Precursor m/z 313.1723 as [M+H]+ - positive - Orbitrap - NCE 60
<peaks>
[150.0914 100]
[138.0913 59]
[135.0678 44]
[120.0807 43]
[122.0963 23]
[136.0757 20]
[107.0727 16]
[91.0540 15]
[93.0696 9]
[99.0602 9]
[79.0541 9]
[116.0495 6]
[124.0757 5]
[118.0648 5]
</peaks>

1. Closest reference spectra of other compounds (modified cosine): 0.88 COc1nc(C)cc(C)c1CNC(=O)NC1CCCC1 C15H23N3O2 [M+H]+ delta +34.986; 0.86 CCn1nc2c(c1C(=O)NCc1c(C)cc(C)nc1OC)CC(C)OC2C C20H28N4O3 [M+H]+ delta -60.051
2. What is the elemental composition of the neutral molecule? C16H22F2N2O2
3. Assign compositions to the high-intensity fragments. 150.0914 C9H12NO+, 138.0913 C8H12NO+, 135.0678 C8H9NO+, 122.0963 C8H12N+, 120.0807 C8H10N+
4. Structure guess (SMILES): COc1nc(C)cc(C)c1CNC(=O)C1CCC(F)(F)CC1
